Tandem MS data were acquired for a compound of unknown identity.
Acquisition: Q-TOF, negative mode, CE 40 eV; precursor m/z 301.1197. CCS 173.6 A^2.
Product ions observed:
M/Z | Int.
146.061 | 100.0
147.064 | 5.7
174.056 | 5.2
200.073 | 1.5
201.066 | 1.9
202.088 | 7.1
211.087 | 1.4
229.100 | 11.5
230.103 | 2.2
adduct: [M-H]-
fragments: 229.100 C13H13N2O2-; 202.088 C12H12NO2-; 146.061 C9H8NO-
formula: C16H18N2O4
rdbe: 9
groups: carboxylic acid, amide, lactam, benzene ring
smiles: C(CN(C(=O)c1ccc2c(c1)CCC(=O)N2)C1CC1)C(=O)O
